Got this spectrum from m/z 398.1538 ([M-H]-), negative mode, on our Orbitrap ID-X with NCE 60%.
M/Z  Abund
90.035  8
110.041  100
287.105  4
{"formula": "C22H18FN7", "groups": "aniline nitrogen, benzene ring, pyridine, imidazole, aryl fluoride", "smiles": "Cc1cccc(-c2[nH]c(CNc3ccccc3F)nc2-c2ccc3ncnn3c2)n1", "name": "vactosertib"}
